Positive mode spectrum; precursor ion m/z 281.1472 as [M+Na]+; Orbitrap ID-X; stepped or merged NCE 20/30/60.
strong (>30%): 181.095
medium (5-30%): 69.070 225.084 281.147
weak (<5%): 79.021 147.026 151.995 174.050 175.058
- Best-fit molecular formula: C12H22N2O4
- SMILES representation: CC(C)(C)OC(=O)NC(CO)CC1CCNC1=O
